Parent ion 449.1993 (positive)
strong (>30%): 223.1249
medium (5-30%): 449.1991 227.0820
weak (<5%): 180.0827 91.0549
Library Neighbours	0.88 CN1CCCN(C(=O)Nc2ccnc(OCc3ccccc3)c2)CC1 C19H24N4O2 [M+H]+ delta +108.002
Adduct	[M+H]+
Formula	C25H25FN4O3
Smiles	O=C(Nc1cccn(Cc2ccccc2)c1=O)N1CCCN(C(=O)c2ccccc2F)CC1
Instrument	Bruker timsTOF Pro 2
Collision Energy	20 eV
Ccs	203.2
